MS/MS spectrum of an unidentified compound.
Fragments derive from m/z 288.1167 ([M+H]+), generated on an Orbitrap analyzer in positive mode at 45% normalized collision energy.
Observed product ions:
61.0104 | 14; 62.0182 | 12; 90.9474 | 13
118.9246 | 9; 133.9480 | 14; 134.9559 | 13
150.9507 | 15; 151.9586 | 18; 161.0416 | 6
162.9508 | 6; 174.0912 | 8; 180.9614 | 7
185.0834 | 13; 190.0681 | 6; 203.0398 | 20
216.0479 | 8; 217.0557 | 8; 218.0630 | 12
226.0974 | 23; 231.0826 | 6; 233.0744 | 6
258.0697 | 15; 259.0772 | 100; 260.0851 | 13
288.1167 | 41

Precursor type [M+H]+; M(neutral) = 288.1167 - 1.0073 = 287.1094 Da.
5 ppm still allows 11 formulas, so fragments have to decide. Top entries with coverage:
C7H19ClFN7S -0.3 ppm, 70%
C9H16F3N3O4 +0.5 ppm, 55%
C15H17N3OS +0.7 ppm, 74%
C7H21N5O3S2 +2.9 ppm, 58%
C15H17N3OS accounts for the largest share of fragment intensity and is selected (+0.7 ppm, RDBE 9).
Top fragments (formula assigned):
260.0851 C13H14N3OS+, loss of ethylene (C2H4)
259.0772 C13H13N3OS+, loss of C2H5
258.0697 C13H12N3OS+, loss of C2H6
217.0557 C12H11NOS+, loss of C3H7N2
216.0479 C12H10NOS+, loss of C3H8N2
Parts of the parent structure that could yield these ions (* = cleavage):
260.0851 *Nc1nc(-c2ccc3c(c2)CC(=O)N3C)c(C)s1
259.0772 *Nc1nc(-c2ccc3c(c2)CC(=O)N3C)c(C)s1
258.0697 *Nc1nc(-c2ccc3c(c2)CC(=O)N3C)c(C)s1
All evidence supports C15H17N3OS with the connectivity CCNc1nc(-c2ccc3c(c2)CC(=O)N3C)c(C)s1.
